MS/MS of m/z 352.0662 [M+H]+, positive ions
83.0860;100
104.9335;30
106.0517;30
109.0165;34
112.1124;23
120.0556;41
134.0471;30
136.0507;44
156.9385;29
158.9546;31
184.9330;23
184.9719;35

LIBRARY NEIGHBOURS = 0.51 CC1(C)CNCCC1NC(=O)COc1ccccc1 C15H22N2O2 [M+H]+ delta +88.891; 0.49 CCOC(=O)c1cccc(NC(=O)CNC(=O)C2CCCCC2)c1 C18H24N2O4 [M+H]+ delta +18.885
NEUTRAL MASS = 351.0582
FORMULA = C15H18BrN3O2
PRECURSOR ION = C15H19BrN3O2+
FRAGMENTS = 136.0507 C6H6N3O+; 120.0556 C6H6N3+; 83.0860 C6H11+
GROUPS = tertiary amine; furan; aryl bromide
SMILES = Brc1ccc(-c2noc(C3CN(C4CCCCC4)C3)n2)o1
INSTRUMENT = Bruker timsTOF Pro 2
COLLISION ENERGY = 60 eV
CCS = 180.9
